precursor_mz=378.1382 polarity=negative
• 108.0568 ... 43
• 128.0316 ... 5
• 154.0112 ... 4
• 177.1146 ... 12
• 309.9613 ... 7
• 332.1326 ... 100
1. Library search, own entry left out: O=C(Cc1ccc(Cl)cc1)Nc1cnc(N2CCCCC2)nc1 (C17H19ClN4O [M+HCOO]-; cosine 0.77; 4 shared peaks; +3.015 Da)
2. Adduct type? [M+HCOO]-
3. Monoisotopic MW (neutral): 333.1401
4. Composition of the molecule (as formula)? C16H17F2N5O
5. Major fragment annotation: 332.1326 C16H16F2N5O-; 177.1146 C9H13N4-; 154.0112 C7H2F2NO-; 128.0316 C6H4F2N-; 108.0568 C5H6N3-
6. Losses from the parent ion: CH2O2 (formic acid from the adduct) to 332.1326
7. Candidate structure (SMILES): Cc1ccc(N2CCN(C(=O)Nc3cc(F)cc(F)c3)CC2)nn1
8. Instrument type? Orbitrap ID-X
9. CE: merged NCE 15/20/60
